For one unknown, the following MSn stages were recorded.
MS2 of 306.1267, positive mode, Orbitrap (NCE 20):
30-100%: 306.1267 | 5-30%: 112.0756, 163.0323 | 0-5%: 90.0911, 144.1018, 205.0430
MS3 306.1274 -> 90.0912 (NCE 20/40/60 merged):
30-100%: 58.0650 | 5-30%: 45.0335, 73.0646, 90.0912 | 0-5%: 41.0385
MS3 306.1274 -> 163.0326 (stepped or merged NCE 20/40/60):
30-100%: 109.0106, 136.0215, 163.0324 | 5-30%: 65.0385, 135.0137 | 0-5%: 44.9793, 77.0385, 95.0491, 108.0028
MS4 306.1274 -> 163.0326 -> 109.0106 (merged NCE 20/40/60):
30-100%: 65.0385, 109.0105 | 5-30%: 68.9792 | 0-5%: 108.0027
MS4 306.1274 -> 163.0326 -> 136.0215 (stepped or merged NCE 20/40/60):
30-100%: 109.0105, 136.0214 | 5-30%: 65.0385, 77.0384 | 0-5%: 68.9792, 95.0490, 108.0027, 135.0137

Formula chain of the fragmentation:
C15H20N3O2S+ -(C11H8N2OS)-> C4H12NO+
C15H20N3O2S+ -(C7H13NO2)-> C8H7N2S+ -(C2H2N2)-> C6H5S+
C15H20N3O2S+ -(C7H13NO2)-> C8H7N2S+ -(CHN)-> C7H6NS+
Q: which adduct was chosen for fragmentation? [M+H]+
What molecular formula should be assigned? C15H19N3O2S
Compound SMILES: COCCCNC(=O)C1CN(c2nc3ccccc3s2)C1
